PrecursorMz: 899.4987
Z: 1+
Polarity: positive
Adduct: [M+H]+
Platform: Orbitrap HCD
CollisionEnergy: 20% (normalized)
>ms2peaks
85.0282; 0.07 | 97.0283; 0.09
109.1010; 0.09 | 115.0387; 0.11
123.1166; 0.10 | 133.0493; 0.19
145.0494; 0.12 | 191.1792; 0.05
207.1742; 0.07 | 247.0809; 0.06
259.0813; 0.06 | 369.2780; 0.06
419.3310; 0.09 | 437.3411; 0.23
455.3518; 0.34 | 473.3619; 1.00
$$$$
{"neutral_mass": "898.4926", "precursor_ion": "C46H75O17+", "formula": "C46H74O17", "rdbe": "10", "np_class": "Terpenoids / Triterpenoids / Dammarane and Protostane triterpenoids", "groups": "alcohol; glycoside; steroid-type tetracycle", "name": "Bacopasaponin C", "smiles": "CC(C)=CC1COC23CC4(CO2)C(CCC2C5(C)CCC(OC6OCC(O)C(OC7OC(CO)C(O)C(O)C7O)C6OC6OC(CO)C(O)C6O)C(C)(C)C5CCC24C)C3C1(C)O", "main_genus": "Bacopa"}
